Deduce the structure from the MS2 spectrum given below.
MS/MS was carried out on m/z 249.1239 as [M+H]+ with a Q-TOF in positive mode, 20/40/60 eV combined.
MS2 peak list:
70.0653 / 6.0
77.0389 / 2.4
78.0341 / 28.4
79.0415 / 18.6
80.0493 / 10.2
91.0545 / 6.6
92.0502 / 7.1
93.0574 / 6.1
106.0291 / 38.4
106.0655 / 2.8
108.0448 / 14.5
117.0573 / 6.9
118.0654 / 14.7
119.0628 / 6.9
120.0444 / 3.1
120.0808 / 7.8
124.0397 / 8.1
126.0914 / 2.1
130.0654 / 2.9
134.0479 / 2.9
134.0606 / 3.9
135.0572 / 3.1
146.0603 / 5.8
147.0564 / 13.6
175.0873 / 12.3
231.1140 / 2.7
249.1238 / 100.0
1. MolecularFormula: C13H16N2O3
2. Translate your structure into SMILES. CC(CN(C(=O)c1cccnc1)C1CC1)C(=O)O
3. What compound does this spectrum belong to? 3-[N-cyclopropyl-1-(pyridin-3-yl)formamido]-2-methylpropanoic acid
